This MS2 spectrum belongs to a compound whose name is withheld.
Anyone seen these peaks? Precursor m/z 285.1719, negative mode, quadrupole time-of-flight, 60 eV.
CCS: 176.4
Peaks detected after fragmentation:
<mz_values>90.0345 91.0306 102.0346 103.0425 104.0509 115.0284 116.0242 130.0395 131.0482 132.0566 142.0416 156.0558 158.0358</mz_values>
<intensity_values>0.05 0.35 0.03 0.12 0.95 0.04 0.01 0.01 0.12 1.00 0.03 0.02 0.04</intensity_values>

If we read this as [M-H]-, the neutral should be 285.1719 + 1.0073 = 286.1792 Da.
Formula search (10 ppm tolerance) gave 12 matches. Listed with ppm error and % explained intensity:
C16H22N4O -0.6 ppm, 85%
C13H23FN4O2 -4.6 ppm, 54%
C9H19FN10 +4.7 ppm, 82%
C14H27N2O2P -6.4 ppm, 40%
C10H24F2N4O3 -8.6 ppm, 13%
The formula C16H22N4O best accounts for the observed fragments, at -0.6 ppm and RDBE 8.
Explaining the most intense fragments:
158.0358 C8H4N3O-, loss of C8H17N
132.0566 C7H6N3-, loss of C9H15NO
115.0284 C7H3N2-, loss of C9H18N2O
Bond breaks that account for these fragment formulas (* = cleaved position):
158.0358 *C(=O)Nc1ccc2c[nH]nc2c1
132.0566 *Nc1ccc2c[nH]nc2c1
115.0284 *c1ccc2c[nH]nc2c1
The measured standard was 2-amino-3-cyclohexyl-N-(2H-indazol-6-yl)propanamide (C16H22N4O), SMILES c1c(NC(=O)C(N)CC2CCCCC2)ccc2c[nH]nc12.
